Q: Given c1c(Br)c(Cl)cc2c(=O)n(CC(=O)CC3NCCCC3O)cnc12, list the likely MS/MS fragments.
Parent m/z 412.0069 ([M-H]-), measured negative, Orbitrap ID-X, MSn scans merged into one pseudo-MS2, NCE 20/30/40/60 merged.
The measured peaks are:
78.9186 : 44 [Br-]; 143.0249 : 4 [C8H3N2O-]; 176.9858 : 19 [C8H2ClN2O-]; 177.9937 : 14 [C8H3ClN2O-]; 213.9059 : 5; 220.9352 : 2 [C8H2BrN2O-]; 256.9114 : 100 [C8H3BrClN2O-]; 270.9269 : 43 [C9H5BrClN2O-]; 288.9373 : 15; 312.9372 : 7 [C11H7BrClN2O2-]; 412.0061 : 34 [C16H16BrClN3O3-]
